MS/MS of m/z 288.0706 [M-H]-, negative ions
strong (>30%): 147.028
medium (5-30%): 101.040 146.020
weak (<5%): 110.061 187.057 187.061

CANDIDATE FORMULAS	C9H21Cl2N3OS (-1.3 ppm), C15H15NO3S (+2.1 ppm), C13H17F2NS2 (+2.9 ppm), C10H22Cl2NO2P (+4.7 ppm), C8H12FN7O2S (+7.5 ppm); 36 CHNOPSFCl formulas within 10 ppm
FORMULA	C15H15NO3S
SMILES	Cc1c(C(=O)N2CCCC2C(=O)O)sc2ccccc12
INSTRUMENT	Bruker timsTOF Pro 2
COLLISION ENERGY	40 eV
CCS	168.6
